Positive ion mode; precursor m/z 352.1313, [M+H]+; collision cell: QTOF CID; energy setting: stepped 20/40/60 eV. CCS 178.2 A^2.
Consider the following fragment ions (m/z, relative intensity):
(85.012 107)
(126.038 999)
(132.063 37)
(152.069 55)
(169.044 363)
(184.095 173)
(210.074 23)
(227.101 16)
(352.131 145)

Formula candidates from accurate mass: C14H20F3N3O2S (+3.4 ppm), C10H23ClFN3O7 (+9.0 ppm), C13H20ClF2N5O2 (-9.5 ppm); 75 CHNOPSFCl formulas within 10 ppm. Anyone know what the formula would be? C14H20F3N3O2S. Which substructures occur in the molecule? methoxy; urea; piperidine; thiazole; trifluoromethyl. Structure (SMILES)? COC1(C(F)(F)F)CCN(C(=O)NC(C)c2csc(C)n2)CC1.
